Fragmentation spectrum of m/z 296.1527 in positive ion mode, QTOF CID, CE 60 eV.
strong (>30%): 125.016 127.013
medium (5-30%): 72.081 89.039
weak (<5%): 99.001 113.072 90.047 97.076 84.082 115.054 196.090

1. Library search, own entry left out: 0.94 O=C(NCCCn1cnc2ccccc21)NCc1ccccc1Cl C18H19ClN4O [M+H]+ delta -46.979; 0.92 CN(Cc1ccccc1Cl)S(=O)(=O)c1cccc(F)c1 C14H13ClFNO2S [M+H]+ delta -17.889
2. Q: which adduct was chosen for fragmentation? [M+H]+
3. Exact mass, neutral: 295.1451
4. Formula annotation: C15H22ClN3O
5. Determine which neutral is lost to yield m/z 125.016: C8H17N3O
6. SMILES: NC(=O)N1CCCN(CCCc2ccc(Cl)cc2)CC1
